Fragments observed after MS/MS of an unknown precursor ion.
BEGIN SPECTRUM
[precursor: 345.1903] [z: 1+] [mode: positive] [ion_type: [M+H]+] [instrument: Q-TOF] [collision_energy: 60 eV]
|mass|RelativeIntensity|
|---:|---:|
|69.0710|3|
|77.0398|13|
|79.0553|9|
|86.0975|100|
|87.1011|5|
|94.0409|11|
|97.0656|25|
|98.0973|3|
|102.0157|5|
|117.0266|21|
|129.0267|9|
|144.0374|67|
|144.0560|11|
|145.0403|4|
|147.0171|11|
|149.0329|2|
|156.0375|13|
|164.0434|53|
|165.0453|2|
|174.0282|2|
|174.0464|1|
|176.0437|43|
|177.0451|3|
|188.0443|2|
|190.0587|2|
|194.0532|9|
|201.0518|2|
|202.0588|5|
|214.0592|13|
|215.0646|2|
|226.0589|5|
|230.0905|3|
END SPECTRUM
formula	C16H23F3N4O
smiles	FC(F)(F)c1ccnc(NCC2(N3CCCCC3)CCOCC2)n1
